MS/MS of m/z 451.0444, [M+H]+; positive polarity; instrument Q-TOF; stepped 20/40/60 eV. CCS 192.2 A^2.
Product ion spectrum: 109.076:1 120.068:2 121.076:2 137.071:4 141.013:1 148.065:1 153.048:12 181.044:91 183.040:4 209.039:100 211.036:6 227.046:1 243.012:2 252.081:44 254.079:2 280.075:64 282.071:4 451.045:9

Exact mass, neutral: 450.0361. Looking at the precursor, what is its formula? C18H20BrN4O3S+. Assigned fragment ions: 280.075 C12H14N3O3S+; 252.081 C11H14N3O2S+; 181.044 C8H9N2OS+; 153.048 C7H9N2S+. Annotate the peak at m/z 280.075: C12H14N3O3S+. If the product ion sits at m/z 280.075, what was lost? C6H6BrN. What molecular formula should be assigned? C18H19BrN4O3S. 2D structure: Brc1ccccc1NC(=O)CN(C)C(=O)Cc1csc(N2CCCC2=O)n1.
